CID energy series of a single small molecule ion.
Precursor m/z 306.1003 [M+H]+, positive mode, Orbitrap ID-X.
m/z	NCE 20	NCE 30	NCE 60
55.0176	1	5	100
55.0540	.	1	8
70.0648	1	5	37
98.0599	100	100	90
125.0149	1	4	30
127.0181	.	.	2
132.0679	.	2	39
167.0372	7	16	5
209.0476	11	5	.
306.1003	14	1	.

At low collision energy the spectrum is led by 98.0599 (C5H8NO+); at high energy, 55.0176 (C3H3O+) takes over.
Predicted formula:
C15H16ClN3O2
Deduced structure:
O=C1CCCC(Cc2nc(Cc3cccc(Cl)c3)no2)N1
